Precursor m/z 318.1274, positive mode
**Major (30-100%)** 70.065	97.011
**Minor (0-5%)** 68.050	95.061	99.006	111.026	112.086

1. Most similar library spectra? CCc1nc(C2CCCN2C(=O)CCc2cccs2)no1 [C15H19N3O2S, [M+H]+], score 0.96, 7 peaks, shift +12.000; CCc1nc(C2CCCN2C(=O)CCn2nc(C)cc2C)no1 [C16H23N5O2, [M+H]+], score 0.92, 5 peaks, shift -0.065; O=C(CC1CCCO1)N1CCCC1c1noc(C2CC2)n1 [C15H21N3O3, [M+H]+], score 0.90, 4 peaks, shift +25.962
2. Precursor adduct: [M+H]+
3. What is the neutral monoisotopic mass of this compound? 317.1198
4. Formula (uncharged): C16H19N3O2S
5. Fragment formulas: 97.011 C5H5S+; 70.065 C4H8N+
6. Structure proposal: O=C(CCc1cccs1)N1CCCC1c1noc(C2CC2)n1
7. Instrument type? Bruker timsTOF Pro 2
8. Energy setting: 60 eV
9. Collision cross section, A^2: 166.5
